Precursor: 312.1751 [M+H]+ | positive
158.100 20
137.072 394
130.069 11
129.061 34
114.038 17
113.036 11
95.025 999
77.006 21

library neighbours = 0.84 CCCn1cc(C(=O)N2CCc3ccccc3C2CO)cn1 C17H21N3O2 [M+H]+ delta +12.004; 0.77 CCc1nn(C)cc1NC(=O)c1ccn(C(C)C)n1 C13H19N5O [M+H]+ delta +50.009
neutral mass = 311.1667
formula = C15H25N3O2S
smiles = CCC1(CC)CN(C(=O)c2cnn(C(C)C)c2)CCS1=O
instrument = Bruker timsTOF Pro 2
collision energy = 40 eV
ccs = 172.8
